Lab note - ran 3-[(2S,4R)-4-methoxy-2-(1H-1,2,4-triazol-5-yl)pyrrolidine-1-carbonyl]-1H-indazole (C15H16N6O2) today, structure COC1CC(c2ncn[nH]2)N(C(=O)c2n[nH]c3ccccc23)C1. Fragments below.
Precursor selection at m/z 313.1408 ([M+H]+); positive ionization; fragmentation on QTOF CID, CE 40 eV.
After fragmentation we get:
**> 30 %** 145.040 [C8H5N2O+]
**5–30 %** 137.083 [C6H9N4+], 120.056 [C6H6N3+], 169.109 [C7H13N4O+]
**≤ 5 %** 186.067 [C10H8N3O+], 117.045 [C7H5N2+], 100.076 [C5H10NO+], 90.034, 70.041 [C2H4N3+]
Collision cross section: 171.7
